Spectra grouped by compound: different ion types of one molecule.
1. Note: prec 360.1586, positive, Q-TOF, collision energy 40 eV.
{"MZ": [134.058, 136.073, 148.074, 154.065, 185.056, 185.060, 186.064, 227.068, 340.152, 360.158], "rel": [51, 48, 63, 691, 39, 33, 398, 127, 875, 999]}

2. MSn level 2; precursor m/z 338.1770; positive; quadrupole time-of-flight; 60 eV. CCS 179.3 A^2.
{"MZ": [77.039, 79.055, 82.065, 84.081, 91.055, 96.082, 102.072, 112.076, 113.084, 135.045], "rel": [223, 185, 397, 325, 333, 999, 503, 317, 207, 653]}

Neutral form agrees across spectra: 337.1694 from 360.1586 as [M+Na]+, 337.1697 from 338.1770 as [M+H]+.
- Composition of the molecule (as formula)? C18H24FNO4
- Major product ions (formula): from the [M+H]+ precursor, 102.072 C5H9FN+; 96.082 C6H10N+; 91.055 C4H8FO+; 84.081 C5H10N+; 82.065 C5H8N+
- Proposed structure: CC1(C)Cc2cccc(OCC(=O)N3CCCC(F)(CO)C3)c2O1
